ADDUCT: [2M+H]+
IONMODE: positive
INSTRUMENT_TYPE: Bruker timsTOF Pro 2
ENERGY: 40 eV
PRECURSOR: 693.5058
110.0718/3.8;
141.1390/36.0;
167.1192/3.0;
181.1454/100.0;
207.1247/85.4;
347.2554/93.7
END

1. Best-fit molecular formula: C18H30N6O
2. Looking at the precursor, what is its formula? C36H61N12O2+
3. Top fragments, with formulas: 347.2554 C18H31N6O+; 207.1247 C10H15N4O+; 181.1454 C9H17N4+
4. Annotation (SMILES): CC(C)C(NC(=O)NC1CCN(C2CC2)CC1)c1nnc2n1CCC2
